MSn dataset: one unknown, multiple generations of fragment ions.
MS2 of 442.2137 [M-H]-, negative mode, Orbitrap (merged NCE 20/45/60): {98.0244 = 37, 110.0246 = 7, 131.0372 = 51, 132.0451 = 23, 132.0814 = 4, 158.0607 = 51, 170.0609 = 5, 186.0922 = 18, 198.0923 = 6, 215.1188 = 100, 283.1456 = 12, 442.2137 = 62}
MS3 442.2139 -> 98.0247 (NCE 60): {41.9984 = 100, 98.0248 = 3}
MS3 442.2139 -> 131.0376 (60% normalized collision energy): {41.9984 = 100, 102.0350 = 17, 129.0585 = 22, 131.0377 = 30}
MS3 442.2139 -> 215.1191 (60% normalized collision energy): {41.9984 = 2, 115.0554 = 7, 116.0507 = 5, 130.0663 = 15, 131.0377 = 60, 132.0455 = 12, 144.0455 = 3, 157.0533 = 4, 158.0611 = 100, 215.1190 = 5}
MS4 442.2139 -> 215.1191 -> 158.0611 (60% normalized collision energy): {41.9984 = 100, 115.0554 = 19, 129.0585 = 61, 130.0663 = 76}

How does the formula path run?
C27H28N3O3- -(C23H24N2O)-> C4H4NO2-
C27H28N3O3- -(C19H23N2O2)-> C8H5NO-
C27H28N3O3- -(C14H13NO2)-> C13H15N2O- -(C3H7N)-> C10H8NO-
{"formula": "C27H29N3O3", "smiles": "O=C1Nc2ccccc2C1C1CCN(C(=O)C2CC(=O)N(c3ccc4c(c3)CCC4)C2)CC1"}
